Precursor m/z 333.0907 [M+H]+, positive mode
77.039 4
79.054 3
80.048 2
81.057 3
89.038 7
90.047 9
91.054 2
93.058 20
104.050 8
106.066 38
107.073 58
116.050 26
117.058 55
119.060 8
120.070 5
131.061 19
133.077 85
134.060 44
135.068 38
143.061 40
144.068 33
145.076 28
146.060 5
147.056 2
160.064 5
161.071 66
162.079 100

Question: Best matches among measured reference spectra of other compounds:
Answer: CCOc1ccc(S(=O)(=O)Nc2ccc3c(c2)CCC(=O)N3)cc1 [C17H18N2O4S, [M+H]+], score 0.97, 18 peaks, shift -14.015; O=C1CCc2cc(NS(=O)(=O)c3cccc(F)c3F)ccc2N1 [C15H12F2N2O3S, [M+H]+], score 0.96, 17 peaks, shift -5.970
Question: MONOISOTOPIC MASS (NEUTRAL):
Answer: 332.0831
Question: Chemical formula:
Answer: C16H16N2O4S
Question: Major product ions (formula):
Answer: 162.079 C9H10N2O+; 161.071 C9H9N2O+; 133.077 C8H9N2+
Question: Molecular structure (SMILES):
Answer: COc1ccccc1S(=O)(=O)Nc1ccc2c(c1)CCC(=O)N2
Question: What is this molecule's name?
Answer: 2-methoxy-N-(2-oxo-1,2,3,4-tetrahydroquinolin-6-yl)benzene-1-sulfonamide
Question: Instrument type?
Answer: Bruker timsTOF Pro 2
Question: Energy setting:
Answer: 60 eV
Question: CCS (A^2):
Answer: 182.8
